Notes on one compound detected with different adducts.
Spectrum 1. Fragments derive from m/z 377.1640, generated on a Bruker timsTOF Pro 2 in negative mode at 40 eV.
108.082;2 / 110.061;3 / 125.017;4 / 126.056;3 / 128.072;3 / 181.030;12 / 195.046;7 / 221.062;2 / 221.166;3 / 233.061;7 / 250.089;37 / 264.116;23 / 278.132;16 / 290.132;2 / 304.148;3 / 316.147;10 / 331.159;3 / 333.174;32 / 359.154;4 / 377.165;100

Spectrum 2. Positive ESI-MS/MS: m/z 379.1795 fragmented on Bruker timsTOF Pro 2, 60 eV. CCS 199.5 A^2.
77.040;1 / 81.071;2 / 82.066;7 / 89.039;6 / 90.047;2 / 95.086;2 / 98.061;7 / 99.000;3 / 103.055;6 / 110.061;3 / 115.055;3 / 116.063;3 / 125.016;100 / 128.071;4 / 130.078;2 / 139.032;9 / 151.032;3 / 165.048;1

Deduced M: 378.1713 from 377.1640 as [M-H]-; 378.1722 from 379.1795 as [M+H]+.
Q: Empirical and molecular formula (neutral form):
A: C20H27ClN2O3
Q: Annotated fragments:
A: from the [M-H]- precursor, 333.174 C19H26ClN2O-; 316.147 C19H23ClNO-; 278.132 C16H21ClNO-; 264.116 C15H19ClNO-; 125.017 C7H6Cl-
Q: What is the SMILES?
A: O=C(NC(c1cccc(Cl)c1)C1CCCCC1)C1CCC(C(=O)O)NC1
